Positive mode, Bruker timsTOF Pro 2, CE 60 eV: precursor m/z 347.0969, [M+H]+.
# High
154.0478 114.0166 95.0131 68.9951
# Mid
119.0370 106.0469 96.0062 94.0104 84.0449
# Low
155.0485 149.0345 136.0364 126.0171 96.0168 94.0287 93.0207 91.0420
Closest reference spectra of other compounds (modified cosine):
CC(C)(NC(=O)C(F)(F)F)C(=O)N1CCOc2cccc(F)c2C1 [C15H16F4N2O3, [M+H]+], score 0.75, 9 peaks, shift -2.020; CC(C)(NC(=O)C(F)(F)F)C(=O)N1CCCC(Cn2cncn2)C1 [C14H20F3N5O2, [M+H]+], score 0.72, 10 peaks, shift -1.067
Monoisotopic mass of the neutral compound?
346.0889
Which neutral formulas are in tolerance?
C13H13F3N4O4 (+2.1 ppm), C9H20FN4O5PS (+5.8 ppm), C10H14N6O8 (+6.7 ppm); 101 CHNOPSFCl formulas within 10 ppm
Top-ranked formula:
C13H13F3N4O4
Major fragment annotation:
154.0478 C5H7F3NO+, 114.0166 C2H3F3NO+, 95.0131 C5H3O2+, 94.0104 C2H2F2NO+, 68.9951 CF3+
Which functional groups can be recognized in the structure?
amide, furan, trifluoromethyl
Report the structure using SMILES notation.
CC(C)(NC(=O)C(F)(F)F)C(=O)NCc1noc(-c2ccco2)n1
